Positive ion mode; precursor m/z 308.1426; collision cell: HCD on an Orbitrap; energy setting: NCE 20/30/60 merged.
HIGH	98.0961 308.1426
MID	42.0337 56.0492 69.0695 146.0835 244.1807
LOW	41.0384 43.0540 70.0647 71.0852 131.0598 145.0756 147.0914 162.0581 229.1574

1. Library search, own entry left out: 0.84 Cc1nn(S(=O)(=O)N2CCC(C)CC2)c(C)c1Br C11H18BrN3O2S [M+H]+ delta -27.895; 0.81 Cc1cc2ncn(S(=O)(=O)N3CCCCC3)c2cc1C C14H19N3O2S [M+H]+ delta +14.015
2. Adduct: [M+H]+
3. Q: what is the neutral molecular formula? C15H21N3O2S
4. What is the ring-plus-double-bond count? 7
5. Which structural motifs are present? sulfonamide, benzene ring, piperidine, imidazole
6. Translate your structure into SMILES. Cc1cc2ncn(S(=O)(=O)N3CCC(C)CC3)c2cc1C
7. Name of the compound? 5,6-dimethyl-1-[(4-methyl-1-piperidinyl)sulfonyl]-1H-benzimidazole
